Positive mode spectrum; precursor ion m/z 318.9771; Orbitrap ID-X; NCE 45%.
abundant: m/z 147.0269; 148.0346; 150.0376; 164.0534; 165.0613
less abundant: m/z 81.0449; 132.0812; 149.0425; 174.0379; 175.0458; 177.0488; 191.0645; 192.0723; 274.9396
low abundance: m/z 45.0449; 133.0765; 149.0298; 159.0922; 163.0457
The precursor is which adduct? [M+H]+. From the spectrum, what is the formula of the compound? C10H11IN2S. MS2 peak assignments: 165.0613 C9H11NS+, 164.0534 C9H10NS+, 150.0376 C8H8NS+, 148.0346 C9H8S+, 147.0269 C9H7S+. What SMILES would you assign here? Cc1sc(C)c(C2C=CNC=N2)c1I.
